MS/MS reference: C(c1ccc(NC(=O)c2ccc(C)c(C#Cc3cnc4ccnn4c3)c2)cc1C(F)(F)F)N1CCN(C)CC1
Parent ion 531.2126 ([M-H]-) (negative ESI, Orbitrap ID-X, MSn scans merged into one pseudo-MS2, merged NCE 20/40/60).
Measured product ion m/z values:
Tall, above 30% of base peak: m/z 531.2106	432.1187
Medium, 5-30%: m/z 160.0203	200.0322	41.9983	180.0262
Short, below 5%: m/z 431.1105	231.0794	232.0873	59.0257
